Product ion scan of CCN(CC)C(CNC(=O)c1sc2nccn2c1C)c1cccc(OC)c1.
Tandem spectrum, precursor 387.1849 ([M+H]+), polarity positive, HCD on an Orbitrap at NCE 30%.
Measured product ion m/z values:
- w, up to 5%: 74.096 [C4H12N+],135.044,150.091 [C9H12NO+]
- m, 5 to 30%: 139.032 [C6H7N2S+],176.071 [C10H10NO2+],314.096 [C16H16N3O2S+]
- s, over 30%: 165.012 [C7H5N2OS+]
